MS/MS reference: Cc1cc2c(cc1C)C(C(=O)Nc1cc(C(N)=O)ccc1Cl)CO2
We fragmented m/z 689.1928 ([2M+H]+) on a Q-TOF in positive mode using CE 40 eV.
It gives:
    119.086 (rel. 3) <C9H11+>
    147.081 (rel. 100) <C10H11O+>
    171.032 (rel. 26) <C7H8ClN2O+>
    328.074 (rel. 76) <C18H15ClNO3+>
    345.101 (rel. 62) <C18H18ClN2O3+>
CCS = 241.4
